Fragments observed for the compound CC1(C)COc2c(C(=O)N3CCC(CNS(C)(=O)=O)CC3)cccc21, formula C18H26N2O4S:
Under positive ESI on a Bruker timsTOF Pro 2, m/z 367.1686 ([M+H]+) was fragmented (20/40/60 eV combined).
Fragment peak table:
#m/e,RelativeIntensity %,ion
91.0542,3,C7H7+
105.0337,5,C7H5O+
133.0289,34,C8H5O2+
147.0444,3,C9H7O2+
175.0762,100,C11H11O2+
367.1693,29,C18H27N2O4S+
Collision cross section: 189.1
